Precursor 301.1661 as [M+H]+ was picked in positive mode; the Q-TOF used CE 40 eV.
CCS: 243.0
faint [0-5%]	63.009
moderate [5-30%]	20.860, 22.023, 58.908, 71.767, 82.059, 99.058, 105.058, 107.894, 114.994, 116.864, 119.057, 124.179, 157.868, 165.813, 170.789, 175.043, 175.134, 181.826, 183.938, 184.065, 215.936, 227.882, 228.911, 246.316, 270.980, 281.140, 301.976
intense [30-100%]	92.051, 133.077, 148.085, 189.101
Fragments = 133.077 C8H9N2+; 99.058 C4H7N2O+; 92.051 C6H6N+
Formula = C16H20N4O2
Rdbe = 9
Groups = lactam; aniline nitrogen; benzene ring
Smiles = CC1CN(Cc2noc(C(C)C)n2)c2ccccc2NC1=O
